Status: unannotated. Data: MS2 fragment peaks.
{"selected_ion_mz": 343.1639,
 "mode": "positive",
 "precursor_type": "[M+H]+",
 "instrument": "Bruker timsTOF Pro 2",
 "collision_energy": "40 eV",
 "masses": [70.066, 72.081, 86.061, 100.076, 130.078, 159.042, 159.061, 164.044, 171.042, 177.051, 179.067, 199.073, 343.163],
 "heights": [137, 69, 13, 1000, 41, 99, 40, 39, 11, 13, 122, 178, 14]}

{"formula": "C17H21F3N2O2", "smiles": "CN1CCOC(C(=O)NC2CC(c3ccc(C(F)(F)F)cc3)C2)C1", "name": "4-methyl-N-[(1r,3r)-3-[4-(trifluoromethyl)phenyl]cyclobutyl]morpholine-2-carboxamide"}
